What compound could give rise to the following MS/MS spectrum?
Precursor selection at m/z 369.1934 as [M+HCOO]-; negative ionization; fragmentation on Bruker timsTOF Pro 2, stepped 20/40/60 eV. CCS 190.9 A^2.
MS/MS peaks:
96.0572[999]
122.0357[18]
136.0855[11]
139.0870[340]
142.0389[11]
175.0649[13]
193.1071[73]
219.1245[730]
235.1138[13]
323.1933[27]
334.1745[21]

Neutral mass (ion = [M+HCOO]-): 369.1934 - 44.9982 = 324.1952 Da.
Of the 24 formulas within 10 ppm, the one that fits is C19H24N4O (+0.6 ppm, RDBE 10).
Candidate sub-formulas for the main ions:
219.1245 C11H15N4O-, loss of C9H10O2
193.1071 C9H13N4O-, loss of C11H12O2
139.0870 C7H11N2O-, loss of C13H14N2O2
96.0572 C4H6N3-, loss of C16H19NO3
Likely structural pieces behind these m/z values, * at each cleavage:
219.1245 *n1ccnc1CNC(=O)NC(C#C)C(C)C
193.1071 *C(NC(=O)NCc1nccn1*)C(C)C
139.0870 *NC(=O)NC(C#C)C(C)C
96.0572 *NCc1nccn1*
Name: 3-(4-methylpent-1-yn-3-yl)-1-{[1-(2-phenylethyl)-1H-imidazol-2-yl]methyl}urea; Formula: C19H24N4O; SMILES: C#CC(NC(=O)NCc1nccn1CCc1ccccc1)C(C)C
